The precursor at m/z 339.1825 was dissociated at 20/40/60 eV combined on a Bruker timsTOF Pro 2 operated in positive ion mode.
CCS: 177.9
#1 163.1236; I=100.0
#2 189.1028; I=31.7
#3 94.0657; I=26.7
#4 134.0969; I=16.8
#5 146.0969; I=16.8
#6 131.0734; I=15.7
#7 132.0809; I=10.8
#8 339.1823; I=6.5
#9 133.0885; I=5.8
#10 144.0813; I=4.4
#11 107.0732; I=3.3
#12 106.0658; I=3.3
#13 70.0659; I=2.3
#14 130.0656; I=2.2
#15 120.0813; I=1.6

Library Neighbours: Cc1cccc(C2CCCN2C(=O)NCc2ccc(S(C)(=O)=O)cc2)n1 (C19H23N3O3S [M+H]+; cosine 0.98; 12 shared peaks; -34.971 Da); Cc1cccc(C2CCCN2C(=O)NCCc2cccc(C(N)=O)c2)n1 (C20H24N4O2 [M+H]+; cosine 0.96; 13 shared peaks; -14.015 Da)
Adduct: [M+H]+
Neutral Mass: 338.1743
Formula: C19H22N4O2
Fragments: 189.1028 C11H13N2O+, 163.1236 C10H15N2+, 146.0969 C10H12N+, 134.0969 C9H12N+, 94.0657 C6H8N+
Smiles: Cc1cccc(C2CCCN2C(=O)NCc2ccc(C(N)=O)cc2)n1
